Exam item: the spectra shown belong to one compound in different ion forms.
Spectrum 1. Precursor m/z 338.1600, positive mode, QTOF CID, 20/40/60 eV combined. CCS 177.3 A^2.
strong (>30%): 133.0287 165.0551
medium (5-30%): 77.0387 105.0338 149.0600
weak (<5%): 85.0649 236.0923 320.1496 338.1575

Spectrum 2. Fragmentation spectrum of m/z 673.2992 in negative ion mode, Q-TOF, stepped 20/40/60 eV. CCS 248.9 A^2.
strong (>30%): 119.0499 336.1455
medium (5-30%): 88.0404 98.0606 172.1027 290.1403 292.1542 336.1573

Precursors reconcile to 337.1527 from 338.1600 as [M+H]+, 337.1532 from 673.2992 as [2M-H]-.
Best-fit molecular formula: C17H23NO6. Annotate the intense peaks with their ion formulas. from the [2M-H]- precursor, 336.1455 C17H22NO6-, 290.1403 C16H20NO4-, 119.0499 C8H7O-, 98.0606 C5H8NO-, 88.0404 C3H6NO2-. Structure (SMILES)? COc1ccc(CNC(=O)C(C)OCC2CCCO2)cc1C(=O)O.
